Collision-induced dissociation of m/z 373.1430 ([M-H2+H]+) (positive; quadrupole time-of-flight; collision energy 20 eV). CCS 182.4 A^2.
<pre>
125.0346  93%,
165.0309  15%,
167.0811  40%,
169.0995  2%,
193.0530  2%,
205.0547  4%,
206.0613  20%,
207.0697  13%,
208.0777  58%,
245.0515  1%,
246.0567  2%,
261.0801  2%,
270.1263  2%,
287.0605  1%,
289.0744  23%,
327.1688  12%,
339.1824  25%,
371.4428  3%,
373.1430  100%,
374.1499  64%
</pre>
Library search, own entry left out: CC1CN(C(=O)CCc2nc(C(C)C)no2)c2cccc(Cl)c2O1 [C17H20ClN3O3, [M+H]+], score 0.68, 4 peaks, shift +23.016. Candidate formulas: C16H32ClFO2S2 (-0.7 ppm), C19H23ClN4O2 (+1.1 ppm), C18H31O2PS2 (+2.8 ppm), C16H24ClF5N2 (-9.2 ppm); 101 CHNOPSFCl formulas within 10 ppm. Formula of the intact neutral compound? C19H23ClN4O2. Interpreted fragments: 208.0777 C14H10NO+; 167.0811 C8H11N2O2+; 125.0346 C5H5N2O2+. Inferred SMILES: c1(CCC(=O)N2CCN(C3CC3)c3ccc(Cl)cc32)nc(C(C)C)no1.
